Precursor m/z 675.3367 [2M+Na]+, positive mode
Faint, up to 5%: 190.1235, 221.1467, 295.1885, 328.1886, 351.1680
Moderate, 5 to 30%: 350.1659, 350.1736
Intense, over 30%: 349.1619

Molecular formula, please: C18H22N4O2. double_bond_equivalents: 10. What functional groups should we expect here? amide; benzene ring; morpholine. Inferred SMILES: O=C(c1cccc(-c2ncn[nH]2)c1)N1CCOC2(CCCCC2)C1. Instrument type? Bruker timsTOF Pro 2. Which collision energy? 20 eV. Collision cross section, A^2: 267.2.
